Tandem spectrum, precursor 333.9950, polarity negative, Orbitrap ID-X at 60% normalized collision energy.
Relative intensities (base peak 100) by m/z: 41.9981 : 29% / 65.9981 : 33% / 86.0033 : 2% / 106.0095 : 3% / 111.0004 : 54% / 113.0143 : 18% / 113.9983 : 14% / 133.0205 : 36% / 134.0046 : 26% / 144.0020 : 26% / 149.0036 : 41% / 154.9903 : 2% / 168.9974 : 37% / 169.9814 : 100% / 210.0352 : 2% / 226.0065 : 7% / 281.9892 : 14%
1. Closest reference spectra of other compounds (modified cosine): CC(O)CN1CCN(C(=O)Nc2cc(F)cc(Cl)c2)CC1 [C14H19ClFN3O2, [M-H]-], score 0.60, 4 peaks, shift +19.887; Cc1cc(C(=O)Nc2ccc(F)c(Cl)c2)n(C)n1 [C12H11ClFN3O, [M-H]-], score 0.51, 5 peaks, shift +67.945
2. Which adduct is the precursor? [M-H]-
3. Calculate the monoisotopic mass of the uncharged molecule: 335.0028
4. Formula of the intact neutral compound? C15H8Cl2FN3O
5. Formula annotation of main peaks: 168.9974 C7H3ClFN2-; 149.0036 C8H4ClN-; 111.0004 C6H4Cl-
6. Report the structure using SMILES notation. c1cc(F)c(Cl)cc1NN=C(C#N)C(=O)c1ccc(Cl)cc1
7. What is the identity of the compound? SC99
